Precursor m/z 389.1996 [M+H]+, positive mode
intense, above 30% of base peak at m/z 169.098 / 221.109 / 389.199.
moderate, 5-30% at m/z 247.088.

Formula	C20H25FN4O3
Groups	lactam, urea, benzene ring, piperidine, aryl fluoride
Smiles	CN1CCC(CNC(=O)N2CCC(c3noc4cc(F)ccc34)CC2)CC1=O
Instrument	Bruker timsTOF Pro 2
Collision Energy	20 eV
